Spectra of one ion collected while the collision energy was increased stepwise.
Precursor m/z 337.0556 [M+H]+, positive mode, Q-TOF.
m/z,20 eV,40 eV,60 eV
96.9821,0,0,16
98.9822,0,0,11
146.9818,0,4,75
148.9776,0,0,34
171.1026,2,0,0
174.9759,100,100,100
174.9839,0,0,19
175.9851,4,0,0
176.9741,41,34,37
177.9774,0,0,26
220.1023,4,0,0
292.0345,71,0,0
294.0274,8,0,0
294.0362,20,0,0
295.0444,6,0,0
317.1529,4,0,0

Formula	C16H11ClF2N2O2
Smiles	NC(=O)C1Cc2ccccc2N1C(=O)c1ccc(F)c(Cl)c1F
